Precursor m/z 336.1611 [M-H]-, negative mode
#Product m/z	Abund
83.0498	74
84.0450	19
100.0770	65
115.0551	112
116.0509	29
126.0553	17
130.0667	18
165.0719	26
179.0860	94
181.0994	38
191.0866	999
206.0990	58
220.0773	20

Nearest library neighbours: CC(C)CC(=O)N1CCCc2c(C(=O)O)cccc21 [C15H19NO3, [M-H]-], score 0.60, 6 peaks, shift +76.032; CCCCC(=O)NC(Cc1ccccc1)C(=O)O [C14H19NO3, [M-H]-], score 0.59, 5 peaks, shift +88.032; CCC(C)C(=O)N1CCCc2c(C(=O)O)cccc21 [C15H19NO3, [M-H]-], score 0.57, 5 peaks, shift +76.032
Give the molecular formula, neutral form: C21H23NO3
Peak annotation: 191.0866 C15H11-, 179.0860 C14H11-, 115.0551 C9H7-, 100.0770 C5H10NO-, 83.0498 C5H7O-
Connectivity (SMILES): CC(CC(=O)O)CC(=O)N1Cc2ccccc2C(c2ccccc2)C1
Instrument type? Bruker timsTOF Pro 2
Energy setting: 60 eV
CCS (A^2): 185.6
